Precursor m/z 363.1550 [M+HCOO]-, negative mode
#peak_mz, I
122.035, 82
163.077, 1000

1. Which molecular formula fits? C17H22N2O4
2. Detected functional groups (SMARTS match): amide, lactam, benzene ring
3. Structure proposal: CC1(C)Cc2cccc(OCCNC(=O)C3CCC(=O)N3)c2O1
4. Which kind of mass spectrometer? Bruker timsTOF Pro 2
5. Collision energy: 40 eV
6. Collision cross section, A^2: 189.4
